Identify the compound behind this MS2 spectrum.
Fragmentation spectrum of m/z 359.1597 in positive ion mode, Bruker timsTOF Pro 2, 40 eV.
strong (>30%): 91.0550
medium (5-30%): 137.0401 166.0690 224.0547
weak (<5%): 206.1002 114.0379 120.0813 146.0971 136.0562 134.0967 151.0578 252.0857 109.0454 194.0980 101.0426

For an [M+H]+ ion, the uncharged species has mass 359.1597 - 1.0073 = 358.1524 Da.
Accurate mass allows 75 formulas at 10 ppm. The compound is C20H23FN2OS (+2.5 ppm, 10 rings plus double bonds).
Product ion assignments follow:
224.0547 C11H11FNOS+, loss of C9H13N
206.1002 C12H16NS+, loss of C8H8FNO
166.0690 C9H12NS+, loss of C11H12FNO
137.0401 C8H6FO+, loss of C12H18N2S
120.0813 C8H10N+, loss of C12H14FNOS
Fragment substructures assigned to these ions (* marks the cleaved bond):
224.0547 *SCC(*)CNC(=O)c1ccc(C)c(F)c1
206.1002 *CC1CSCCN1Cc1ccccc1
166.0690 *SCCN(*)Cc1ccccc1
137.0401 *C(=O)c1ccc(C)c(F)c1
Formula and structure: C20H23FN2OS; Cc1ccc(C(=O)NCC2CSCCN2Cc2ccccc2)cc1F
